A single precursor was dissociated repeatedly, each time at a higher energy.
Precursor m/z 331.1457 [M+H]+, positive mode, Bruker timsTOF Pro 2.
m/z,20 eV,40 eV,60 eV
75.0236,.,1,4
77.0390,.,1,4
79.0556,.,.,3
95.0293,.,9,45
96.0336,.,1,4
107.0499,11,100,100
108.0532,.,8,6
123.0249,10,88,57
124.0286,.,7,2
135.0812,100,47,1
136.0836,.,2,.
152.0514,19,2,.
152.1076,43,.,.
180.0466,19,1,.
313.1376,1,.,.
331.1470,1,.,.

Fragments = 180.0466 C9H7FNO2+, 152.0514 C8H7FNO+, 123.0249 C7H4FO+, 95.0293 C6H4F+
Formula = C18H19FN2O3
Smiles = CC(Cc1ccc(O)cc1)NC(=O)CNC(=O)c1cccc(F)c1
